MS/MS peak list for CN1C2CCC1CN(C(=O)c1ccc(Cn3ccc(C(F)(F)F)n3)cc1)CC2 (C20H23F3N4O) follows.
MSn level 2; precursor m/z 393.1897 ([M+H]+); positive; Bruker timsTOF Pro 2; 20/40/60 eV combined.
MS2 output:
BIG PEAKS (above 30% of base peak) | 393.191 [C20H24F3N4O+]; 253.059 [C12H8F3N2O+]
MID-SIZE PEAKS (5-30%) | 225.064 [C11H8F3N2+]; 205.058; 155.061 [C10H7N2+]; 105.034 [C7H5O+]; 98.097 [C6H12N+]; 89.039 [C7H5+]
CCS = 195.4
